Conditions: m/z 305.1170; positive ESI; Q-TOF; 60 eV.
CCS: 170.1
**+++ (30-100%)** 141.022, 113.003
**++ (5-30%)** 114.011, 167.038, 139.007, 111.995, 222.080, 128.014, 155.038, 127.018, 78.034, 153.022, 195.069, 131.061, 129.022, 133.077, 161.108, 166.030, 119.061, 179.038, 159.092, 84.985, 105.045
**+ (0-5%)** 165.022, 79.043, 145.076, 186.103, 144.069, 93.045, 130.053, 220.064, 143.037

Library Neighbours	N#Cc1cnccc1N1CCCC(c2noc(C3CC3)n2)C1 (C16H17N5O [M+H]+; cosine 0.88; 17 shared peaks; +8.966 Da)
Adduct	[M+H]+
Candidate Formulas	C12H17F5O3 (-0.2 ppm), C12H18ClFN4O2 (-1.7 ppm), C15H17ClN4O (+2.1 ppm), C10H22FO7P (+3.3 ppm); 53 CHNOPSFCl formulas within 10 ppm
Formula	C15H17ClN4O
Fragments	167.038 C8H8ClN2+, 141.022 C6H6ClN2+, 139.007 C6H4ClN2+, 114.011 C5H5ClN+, 111.995 C5H3ClN+
Smiles	Clc1cnccc1N1CCCC(c2noc(C3CC3)n2)C1
